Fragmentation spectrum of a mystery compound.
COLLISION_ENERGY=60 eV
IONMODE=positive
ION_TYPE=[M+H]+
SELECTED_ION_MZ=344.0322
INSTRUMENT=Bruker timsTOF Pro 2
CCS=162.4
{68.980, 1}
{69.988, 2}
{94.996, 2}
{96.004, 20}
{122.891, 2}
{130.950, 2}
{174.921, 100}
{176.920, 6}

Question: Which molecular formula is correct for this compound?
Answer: C14H18BrNO2S
Question: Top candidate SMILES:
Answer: O=C(O)C1CC2CCCCC2N1Cc1sccc1Br
